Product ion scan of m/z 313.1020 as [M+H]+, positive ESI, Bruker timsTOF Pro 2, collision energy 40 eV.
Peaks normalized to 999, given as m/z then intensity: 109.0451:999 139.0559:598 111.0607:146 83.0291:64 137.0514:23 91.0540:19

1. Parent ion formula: C14H18FN2O3S+
2. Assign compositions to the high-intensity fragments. 139.0559 C8H8FO+, 111.0607 C7H8F+, 109.0451 C7H6F+
3. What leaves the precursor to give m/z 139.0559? C6H10N2O2S
4. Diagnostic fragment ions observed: 109.0451 = fluorobenzyl
5. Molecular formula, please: C14H17FN2O3S
6. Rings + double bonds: 7
7. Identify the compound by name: 3-cyclopropyl-1-(2-{[(5-fluoro-2-methoxyphenyl)methyl]sulfanyl}acetyl)urea
8. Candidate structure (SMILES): COc1ccc(F)cc1CSCC(=O)NC(=O)NC1CC1
